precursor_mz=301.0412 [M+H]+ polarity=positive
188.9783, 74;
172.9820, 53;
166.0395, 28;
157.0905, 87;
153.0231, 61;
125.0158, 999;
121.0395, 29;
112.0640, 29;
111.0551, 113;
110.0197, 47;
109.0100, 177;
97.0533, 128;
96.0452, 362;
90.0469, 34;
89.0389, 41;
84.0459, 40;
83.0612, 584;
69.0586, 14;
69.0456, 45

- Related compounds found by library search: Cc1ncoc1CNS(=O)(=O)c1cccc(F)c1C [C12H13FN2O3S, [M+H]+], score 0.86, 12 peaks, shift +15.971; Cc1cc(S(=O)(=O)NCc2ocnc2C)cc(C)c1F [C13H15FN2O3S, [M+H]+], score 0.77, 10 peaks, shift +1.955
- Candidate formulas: C9H7F2N6O2P (+1.0 ppm), C12H13ClN2O3S (+1.3 ppm), C13H5F5N2O (+5.7 ppm), C10H10ClFN6S (-7.0 ppm); 71 CHNOPSFCl formulas within 10 ppm
- Elemental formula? C12H13ClN2O3S
- Which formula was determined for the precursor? C12H14ClN2O3S+
- Peak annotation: 125.0158 C7H6Cl+; 109.0100 C6H5S+; 97.0533 C5H7NO+; 96.0452 C5H6NO+; 83.0612 C4H7N2+
- Tentative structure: Cc1ccc(Cl)c(S(=O)(=O)NCc2ocnc2C)c1
- MS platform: Bruker timsTOF Pro 2
- Energy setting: 40 eV
- Collision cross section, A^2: 167.1
